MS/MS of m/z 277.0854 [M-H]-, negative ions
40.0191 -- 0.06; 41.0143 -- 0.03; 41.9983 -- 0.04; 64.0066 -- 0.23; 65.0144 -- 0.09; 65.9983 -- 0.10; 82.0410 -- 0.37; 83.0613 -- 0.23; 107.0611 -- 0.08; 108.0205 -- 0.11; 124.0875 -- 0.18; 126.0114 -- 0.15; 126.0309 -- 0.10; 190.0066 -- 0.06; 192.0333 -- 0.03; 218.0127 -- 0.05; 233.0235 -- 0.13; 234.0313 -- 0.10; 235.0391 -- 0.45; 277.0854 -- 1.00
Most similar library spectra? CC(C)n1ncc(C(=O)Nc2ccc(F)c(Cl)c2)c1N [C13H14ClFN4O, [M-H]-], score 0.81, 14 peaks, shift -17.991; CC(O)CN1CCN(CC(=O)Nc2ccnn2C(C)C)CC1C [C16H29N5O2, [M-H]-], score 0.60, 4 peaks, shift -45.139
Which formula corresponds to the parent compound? C13H15ClN4O
Fragment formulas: 235.0391 C10H8ClN4O-, 126.0114 C6H5ClN-, 124.0875 C6H10N3-, 82.0410 C3H4N3-, 64.0066 C3N2-
Loss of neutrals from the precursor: C3H6 (propene) to 235.0391
Substructure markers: 41.9983 = cyanate
Structural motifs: amide; benzene ring; pyrazole; aryl chloride
2D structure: c1cc(Cl)ccc1NC(=O)c1cnn(C(C)C)c1N
Instrument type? Orbitrap ID-X, MSn scans merged into one pseudo-MS2
Which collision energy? merged NCE 20/30/40/60
